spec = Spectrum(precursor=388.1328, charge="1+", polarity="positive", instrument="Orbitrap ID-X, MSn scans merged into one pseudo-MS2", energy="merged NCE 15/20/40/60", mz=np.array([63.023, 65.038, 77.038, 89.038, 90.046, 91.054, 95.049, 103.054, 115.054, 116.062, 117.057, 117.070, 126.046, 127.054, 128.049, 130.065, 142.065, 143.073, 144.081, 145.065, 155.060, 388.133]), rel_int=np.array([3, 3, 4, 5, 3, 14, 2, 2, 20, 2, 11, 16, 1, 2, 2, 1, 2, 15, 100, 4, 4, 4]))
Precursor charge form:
[M+H]+
What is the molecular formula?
C19H21N3O4S
Top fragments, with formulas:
144.081 C10H10N+; 143.073 C10H9N+; 117.057 C8H7N+; 115.054 C9H7+; 91.054 C7H7+
Structurally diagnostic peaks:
77.038 = phenyl
Identify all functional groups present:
amide; methoxy; sulfonamide; benzene ring; indole
In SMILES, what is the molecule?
COc1ccc(S(=O)(=O)NCCc2c[nH]c3ccccc23)cc1NC(C)=O
